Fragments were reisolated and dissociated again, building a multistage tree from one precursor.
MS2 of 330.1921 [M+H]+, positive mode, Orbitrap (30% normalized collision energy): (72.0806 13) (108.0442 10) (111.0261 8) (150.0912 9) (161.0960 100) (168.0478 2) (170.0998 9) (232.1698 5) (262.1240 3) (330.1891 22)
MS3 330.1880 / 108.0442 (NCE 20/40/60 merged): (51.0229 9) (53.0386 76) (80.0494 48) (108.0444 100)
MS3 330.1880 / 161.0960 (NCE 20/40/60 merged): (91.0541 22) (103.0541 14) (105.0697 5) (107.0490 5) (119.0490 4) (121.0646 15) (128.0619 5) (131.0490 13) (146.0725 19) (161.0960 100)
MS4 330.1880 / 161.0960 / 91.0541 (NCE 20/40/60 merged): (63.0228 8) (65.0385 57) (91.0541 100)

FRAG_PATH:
C17H24N5O2+, minus C11H18N4O gives C6H6NO+
Neutral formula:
C17H23N5O2
Inferred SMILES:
CCc1cnc(N2CCC(N3CC(=O)N(C4CC4)C3=O)CC2)nc1
